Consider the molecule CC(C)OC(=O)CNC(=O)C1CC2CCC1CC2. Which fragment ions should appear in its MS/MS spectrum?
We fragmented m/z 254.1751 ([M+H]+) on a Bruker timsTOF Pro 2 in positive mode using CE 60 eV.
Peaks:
ProductMz	rel. int.	assignment
109.1019	100	C8H13+
107.0865	7	C8H11+
81.0706	33	C6H9+
79.0553	13	C6H7+
77.0389	4
67.0552	19	C5H7+
65.0396	3	C5H5+
CCS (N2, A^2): 165.0
